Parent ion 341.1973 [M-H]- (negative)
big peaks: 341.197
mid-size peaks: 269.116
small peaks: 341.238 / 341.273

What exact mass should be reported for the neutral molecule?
342.2056
Possible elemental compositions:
C19H26N4O2 (-2.9 ppm), C12H31FN6S2 (+3.0 ppm), C13H31ClN4O4 (+3.5 ppm), C11H28ClFN8O (-3.8 ppm); 20 CHNOPSFCl formulas within 5 ppm
Best-fit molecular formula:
C19H26N4O2
Which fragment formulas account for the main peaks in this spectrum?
269.116 C15H15N3O2-
Loss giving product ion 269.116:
C4H10N
What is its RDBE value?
9
Which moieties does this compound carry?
amide; tertiary amine; benzene ring; pyrazole
Top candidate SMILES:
CN(C)CCOc1ccc(NC(=O)c2n[nH]c3c2CCCCC3)cc1
Instrument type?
Orbitrap ID-X
CE:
NCE 20
